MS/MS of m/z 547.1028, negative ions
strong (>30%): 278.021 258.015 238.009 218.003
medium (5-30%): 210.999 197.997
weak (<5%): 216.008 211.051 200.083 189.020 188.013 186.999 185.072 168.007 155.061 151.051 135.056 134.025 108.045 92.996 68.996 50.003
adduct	[M-H]-
formula	C23H16F8N4O3
precursor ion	C23H15F8N4O3-
name	APS6-45
smiles	CNC(=O)c1cc(Oc2ccc(NC(=O)Nc3cc(C(F)(C(F)(F)F)C(F)(F)F)ccc3F)cc2)ccn1
instrument	Orbitrap ID-X
collision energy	NCE 60%
